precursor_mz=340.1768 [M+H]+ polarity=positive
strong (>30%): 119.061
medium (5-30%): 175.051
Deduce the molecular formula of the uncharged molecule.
C18H21N5O2
Fragmentation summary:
119.061 C7H7N2+
Unsaturation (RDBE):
11
Structural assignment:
Cn1cc(-c2ccc(C(=O)N3CCC(c4ccnn4C)CC3)o2)cn1
Instrument:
Orbitrap ID-X
CE:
60% (normalized)
